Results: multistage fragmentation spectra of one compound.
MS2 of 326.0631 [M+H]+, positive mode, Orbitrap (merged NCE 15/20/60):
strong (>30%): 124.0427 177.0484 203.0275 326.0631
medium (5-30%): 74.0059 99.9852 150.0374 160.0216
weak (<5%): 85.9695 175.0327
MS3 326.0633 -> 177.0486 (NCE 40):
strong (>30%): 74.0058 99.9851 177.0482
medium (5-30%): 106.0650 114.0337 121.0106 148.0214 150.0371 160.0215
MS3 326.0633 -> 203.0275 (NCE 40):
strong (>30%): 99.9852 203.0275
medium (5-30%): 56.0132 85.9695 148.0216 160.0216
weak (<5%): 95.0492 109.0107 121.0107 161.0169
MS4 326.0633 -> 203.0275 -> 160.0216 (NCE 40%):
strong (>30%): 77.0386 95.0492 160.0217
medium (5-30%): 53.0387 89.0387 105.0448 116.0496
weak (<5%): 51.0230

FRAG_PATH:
C13H16N3O3S2+ -(C4H7NO3S)-> C9H9N2S+
C13H16N3O3S2+ -(C3H9NO2S)-> C10H7N2OS+ -(CHNO)-> C9H6NS+
Neutral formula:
C13H15N3O3S2
Best-matching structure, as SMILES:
CS(=O)(=O)CCNC(=O)Nc1cc(-c2ccccc2)ns1
Title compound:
3-(2-methanesulfonylethyl)-1-(3-phenyl-1,2-thiazol-5-yl)urea
